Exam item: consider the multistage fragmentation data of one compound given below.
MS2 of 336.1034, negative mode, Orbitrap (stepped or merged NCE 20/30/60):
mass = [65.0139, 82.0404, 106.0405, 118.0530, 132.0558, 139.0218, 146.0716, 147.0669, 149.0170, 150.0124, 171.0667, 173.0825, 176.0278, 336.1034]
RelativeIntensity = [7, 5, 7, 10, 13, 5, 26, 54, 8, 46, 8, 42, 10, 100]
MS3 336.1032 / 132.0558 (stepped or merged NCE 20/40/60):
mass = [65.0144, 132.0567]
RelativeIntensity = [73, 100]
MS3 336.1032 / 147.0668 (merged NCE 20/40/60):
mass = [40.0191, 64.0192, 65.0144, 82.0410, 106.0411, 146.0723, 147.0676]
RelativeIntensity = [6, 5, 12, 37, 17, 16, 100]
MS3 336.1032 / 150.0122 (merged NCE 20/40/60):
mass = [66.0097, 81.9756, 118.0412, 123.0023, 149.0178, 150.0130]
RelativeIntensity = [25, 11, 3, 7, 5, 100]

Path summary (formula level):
C16H14N7S-, minus C9H8N4S gives C7H6N3-
C16H14N7S-, minus C9H7N3S gives C7H7N4-
C16H14N7S-, minus C10H10N4 gives C6H4N3S-
Adduct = [M-H]-
Formula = C16H15N7S
Smiles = Cc1cc(NC2CN(c3ncnc4ccsc34)C2)n2nccc2n1
Name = N-{5-methylpyrazolo[1,5-a]pyrimidin-7-yl}-1-{thieno[3,2-d]pyrimidin-4-yl}azetidin-3-amine
